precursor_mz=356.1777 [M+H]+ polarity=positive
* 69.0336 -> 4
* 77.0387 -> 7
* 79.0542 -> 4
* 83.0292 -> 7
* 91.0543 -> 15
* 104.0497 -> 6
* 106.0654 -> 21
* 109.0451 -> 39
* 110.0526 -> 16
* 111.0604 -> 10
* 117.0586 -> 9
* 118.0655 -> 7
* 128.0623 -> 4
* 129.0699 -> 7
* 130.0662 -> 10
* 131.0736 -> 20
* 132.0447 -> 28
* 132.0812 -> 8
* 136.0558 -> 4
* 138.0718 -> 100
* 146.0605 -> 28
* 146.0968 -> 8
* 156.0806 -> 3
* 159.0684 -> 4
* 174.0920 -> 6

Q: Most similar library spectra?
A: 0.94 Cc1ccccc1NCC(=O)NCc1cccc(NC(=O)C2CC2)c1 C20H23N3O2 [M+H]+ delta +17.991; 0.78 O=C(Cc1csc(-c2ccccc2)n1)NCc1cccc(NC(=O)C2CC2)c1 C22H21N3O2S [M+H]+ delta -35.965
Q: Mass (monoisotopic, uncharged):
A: 355.1696
Q: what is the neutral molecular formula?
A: C20H22FN3O2
Q: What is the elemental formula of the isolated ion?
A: C20H23FN3O2+
Q: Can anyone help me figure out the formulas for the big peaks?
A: 146.0605 C9H8NO+, 138.0718 C8H9FN+, 109.0451 C7H6F+
Q: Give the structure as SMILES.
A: Cc1cc(F)ccc1NCC(=O)NCc1cccc(NC(=O)C2CC2)c1
Q: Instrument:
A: Bruker timsTOF Pro 2
Q: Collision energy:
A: 60 eV
Q: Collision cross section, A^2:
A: 182.6
